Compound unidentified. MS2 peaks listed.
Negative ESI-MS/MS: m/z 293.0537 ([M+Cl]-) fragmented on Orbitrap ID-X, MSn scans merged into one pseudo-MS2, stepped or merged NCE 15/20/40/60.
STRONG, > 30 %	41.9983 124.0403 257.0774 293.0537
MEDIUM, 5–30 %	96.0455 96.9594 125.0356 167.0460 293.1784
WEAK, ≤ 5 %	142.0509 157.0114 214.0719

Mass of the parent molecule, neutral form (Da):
258.0852
Which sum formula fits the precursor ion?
C10H14ClN2O6-
Major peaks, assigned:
257.0774 C10H13N2O6-, 214.0719 C9H12NO5-, 167.0460 C7H7N2O3-, 125.0356 C5H5N2O2-, 124.0403 C6H6NO2-, 41.9983 CNO-
Formula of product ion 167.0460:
C7H7N2O3-
Precursor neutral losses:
ClH (hydrogen chloride) to 257.0774
Structurally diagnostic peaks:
41.9983 = cyanate
Which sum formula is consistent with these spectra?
C10H14N2O6
Sum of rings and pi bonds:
5
What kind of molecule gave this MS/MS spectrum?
Nucleosides, nucleotides, and analogues / Pyrimidine nucleosides
NP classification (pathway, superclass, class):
Carbohydrates / Nucleosides
Which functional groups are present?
alcohol, pyrimidine
Best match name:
5-Methyluridine
Propose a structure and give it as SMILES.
Cc1cn(C2OC(CO)C(O)C2O)c(=O)[nH]c1=O
